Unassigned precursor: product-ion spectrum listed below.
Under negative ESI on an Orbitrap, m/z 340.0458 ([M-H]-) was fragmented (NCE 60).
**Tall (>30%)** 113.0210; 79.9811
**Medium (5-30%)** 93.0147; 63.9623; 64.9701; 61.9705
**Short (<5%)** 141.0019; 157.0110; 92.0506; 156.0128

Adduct [M-H]- -> M = 340.0458 + 1.0073 = 341.0531 Da
Tolerance 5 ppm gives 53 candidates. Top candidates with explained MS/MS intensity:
C15H13F2NO4S -0.8 ppm, 100%
C10H14ClF2N5O2S +1.7 ppm, 100%
C9H14F2N5O3PS +2.3 ppm, 100%
C8H13F2N7O2S2 -2.8 ppm, 100%
In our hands C15H13F2NO4S and C8H13F2N7O2S2 covered the product ions equally; we went with C15H13F2NO4S (-0.8 ppm, RDBE 9).
Annotated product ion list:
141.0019 C6H5O2S-, loss of C9H7F2NO2
113.0210 C6H3F2-, loss of C9H9NO4S
93.0147 C6H2F-, loss of C9H10FNO4S
79.9811 H2NO2S-, loss of C15H10F2O2
64.9701 HO2S-, loss of C15H11F2NO2
63.9623 O2S-, loss of C15H12F2NO2
61.9705 NOS-, loss of C15H12F2O3
Structural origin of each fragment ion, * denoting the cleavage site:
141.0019 *c1cccc(S(*)(=O)=O)c1
113.0210 *c1cc(F)ccc1F
79.9811 *NS(*)(=O)=O
Our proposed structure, CC(NS(=O)(=O)c1cccc(C(=O)O)c1)c1cc(F)ccc1F, matches the formula C15H13F2NO4S.
